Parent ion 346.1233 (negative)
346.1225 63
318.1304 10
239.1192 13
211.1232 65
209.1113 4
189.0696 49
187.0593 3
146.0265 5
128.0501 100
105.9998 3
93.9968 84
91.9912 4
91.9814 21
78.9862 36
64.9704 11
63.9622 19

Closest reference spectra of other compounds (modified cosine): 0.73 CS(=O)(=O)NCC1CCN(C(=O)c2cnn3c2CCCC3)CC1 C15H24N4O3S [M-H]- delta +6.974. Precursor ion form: [M-H]-. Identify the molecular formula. C17H21N3O3S. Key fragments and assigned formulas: 211.1232 C14H15N2-; 189.0696 C7H13N2O2S-; 93.9968 CH4NO2S-; 91.9814 CH2NO2S-; 78.9862 CH3O2S-. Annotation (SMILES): CS(=O)(=O)NCC1CCCN(C(=O)c2nccc3ccccc23)C1. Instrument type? Bruker timsTOF Pro 2. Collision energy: 40 eV. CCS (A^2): 181.1.
